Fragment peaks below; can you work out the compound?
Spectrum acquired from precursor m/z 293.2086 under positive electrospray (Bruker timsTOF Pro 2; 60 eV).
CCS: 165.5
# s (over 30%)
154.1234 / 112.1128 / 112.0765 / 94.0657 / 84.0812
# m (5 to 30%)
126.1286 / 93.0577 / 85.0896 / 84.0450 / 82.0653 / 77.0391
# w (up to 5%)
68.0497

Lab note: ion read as [M+H]+, so M = 293.2086 - 1.0073 = 292.2013 Da.
12 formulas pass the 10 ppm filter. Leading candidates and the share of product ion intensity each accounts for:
C14H24N6O +0.6 ppm, 96%
C11H25FN6O2 -3.3 ppm, 74%
C12H29N4O2P -5.1 ppm, 71%
Assigned: C14H24N6O; ppm error +0.6; rings + double bonds 6.
Assigned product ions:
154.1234 C9H16NO+, loss of C5H9N5
112.1128 C7H14N+, loss of C7H11N5O
112.0765 C6H10NO+, loss of C8H15N5
94.0657 C6H8N+, loss of C8H17N5O
84.0812 C5H10N+, loss of C9H15N5O; tetrahydropyridinium (piperidine type)
Fragment-to-structure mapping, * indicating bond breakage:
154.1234 *C(=O)C1CCN(C(C)C)CC1
112.0765 *C(=O)C1CCN(*)CC1
Record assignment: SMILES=c1(C2CCCN2C(=O)C2CCN(C(C)C)CC2)nnn[nH]1; formula=C14H24N6O
